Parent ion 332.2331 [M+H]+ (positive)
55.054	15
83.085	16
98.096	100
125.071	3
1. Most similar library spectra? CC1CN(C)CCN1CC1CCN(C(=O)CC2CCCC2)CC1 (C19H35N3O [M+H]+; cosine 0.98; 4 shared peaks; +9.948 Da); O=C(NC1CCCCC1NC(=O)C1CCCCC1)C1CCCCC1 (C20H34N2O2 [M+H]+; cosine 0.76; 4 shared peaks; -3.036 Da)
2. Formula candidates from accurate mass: C19H29N3O2 (-0.5 ppm), C9H27F2N9O2 (+0.7 ppm), C12H29N9S (-2.5 ppm), C12H26FN9O (+4.2 ppm); 7 CHNOPSFCl formulas within 5 ppm
3. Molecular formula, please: C19H29N3O2
4. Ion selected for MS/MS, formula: C19H30N3O2+
5. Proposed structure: O=c1c(C)c(C)ncn1CC1CCN(C(=O)CC2CCCC2)CC1
6. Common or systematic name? 3-{[1-(2-cyclopentylacetyl)piperidin-4-yl]methyl}-5,6-dimethyl-3,4-dihydropyrimidin-4-one
7. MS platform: Orbitrap ID-X
8. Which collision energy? NCE 60
